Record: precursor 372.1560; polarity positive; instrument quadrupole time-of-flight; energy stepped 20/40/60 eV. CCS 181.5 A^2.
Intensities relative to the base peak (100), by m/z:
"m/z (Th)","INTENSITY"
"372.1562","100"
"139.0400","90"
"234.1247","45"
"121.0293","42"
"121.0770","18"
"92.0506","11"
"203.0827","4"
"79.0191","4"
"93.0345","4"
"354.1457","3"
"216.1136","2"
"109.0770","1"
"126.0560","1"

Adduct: [M+H]+. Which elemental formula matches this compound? C19H21N3O5. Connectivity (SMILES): n1ccccc1CN1CC(C(=O)N(C)Cc2cc(C(=O)O)c(C)o2)CC1=O.
